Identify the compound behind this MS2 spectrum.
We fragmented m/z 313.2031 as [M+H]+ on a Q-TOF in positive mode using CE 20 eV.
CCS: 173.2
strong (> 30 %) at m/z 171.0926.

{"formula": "C18H24N4O", "smiles": "Cn1cc(CN(CC(N)=O)C2CCCC2)c(-c2ccccc2)n1"}
